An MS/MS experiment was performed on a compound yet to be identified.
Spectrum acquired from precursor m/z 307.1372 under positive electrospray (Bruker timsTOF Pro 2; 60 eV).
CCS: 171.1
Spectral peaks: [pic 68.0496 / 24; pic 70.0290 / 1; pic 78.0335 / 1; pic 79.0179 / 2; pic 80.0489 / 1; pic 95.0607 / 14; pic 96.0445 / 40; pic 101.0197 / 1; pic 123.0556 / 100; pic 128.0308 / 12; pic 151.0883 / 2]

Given [M+H]+, one obtains M = 307.1372 - 1.0073 = 306.1299 Da.
Formula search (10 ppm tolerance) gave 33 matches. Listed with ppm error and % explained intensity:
C10H14N10O2 -0.6 ppm, 100%
C15H16F2N4O +2.3 ppm, 100%
C9H18N6O6 +3.7 ppm, 100%
Equally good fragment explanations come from C15H16F2N4O and C10H14N10O2. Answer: C15H16F2N4O, with +2.3 ppm error and RDBE 9.
Taking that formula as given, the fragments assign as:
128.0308 C6H4F2N+, loss of C9H13N3O
123.0556 C6H7N2O+, loss of C9H10F2N2
95.0607 C5H7N2+, loss of C10H10F2N2O
68.0496 C4H6N+, loss of C11H11F2N3O
For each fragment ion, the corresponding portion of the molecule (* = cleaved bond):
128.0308 *Cc1cc(F)ncc1F
123.0556 *c1ncnc(OCC)c1*
Compound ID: 4-({4-ethoxy-5H,6H,7H,8H-pyrido[4,3-d]pyrimidin-6-yl}methyl)-2,5-difluoropyridine; molecular formula C15H16F2N4O; SMILES CCOc1ncnc2c1CN(Cc1cc(F)ncc1F)CC2
